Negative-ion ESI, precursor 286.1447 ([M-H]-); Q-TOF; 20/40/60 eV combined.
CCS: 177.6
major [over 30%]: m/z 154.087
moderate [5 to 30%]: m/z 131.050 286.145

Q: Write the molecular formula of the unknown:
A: C17H21NO3
Q: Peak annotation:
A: 154.087 C8H12NO2-; 131.050 C9H7O-
Q: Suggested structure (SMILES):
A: c1(CC(=O)N2CCC3(CC2)CC3C(=O)O)ccccc1C
